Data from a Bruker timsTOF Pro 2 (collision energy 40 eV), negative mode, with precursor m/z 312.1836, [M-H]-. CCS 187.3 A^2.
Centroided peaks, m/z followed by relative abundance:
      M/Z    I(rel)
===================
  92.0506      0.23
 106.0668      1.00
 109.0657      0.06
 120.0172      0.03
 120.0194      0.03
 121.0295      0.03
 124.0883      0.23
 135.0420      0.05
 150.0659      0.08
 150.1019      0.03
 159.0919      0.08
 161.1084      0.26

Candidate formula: C17H23N5O. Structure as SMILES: n1c(CC)cc(NC(=O)N2CCN(c3ccccc3)CC2)n1C. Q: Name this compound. N-(3-ethyl-1-methyl-1H-pyrazol-5-yl)-4-phenylpiperazine-1-carboxamide.
